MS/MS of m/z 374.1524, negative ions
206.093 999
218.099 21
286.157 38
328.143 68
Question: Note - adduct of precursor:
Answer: [M+HCOO]-
Question: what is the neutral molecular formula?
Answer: C18H20FN3O2
Question: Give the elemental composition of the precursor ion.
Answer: C19H21FN3O4-
Question: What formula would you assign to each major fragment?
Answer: 206.093 C10H12N3O2-
Question: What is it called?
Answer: 4-[({[2-(4-fluorophenyl)ethyl]carbamoyl}amino)methyl]-N-methylbenzamide
Question: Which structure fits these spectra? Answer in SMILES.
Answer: CNC(=O)c1ccc(CNC(=O)NCCc2ccc(F)cc2)cc1
Question: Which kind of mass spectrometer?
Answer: Bruker timsTOF Pro 2
Question: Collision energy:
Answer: 20/40 eV combined
Question: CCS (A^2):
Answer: 189.8
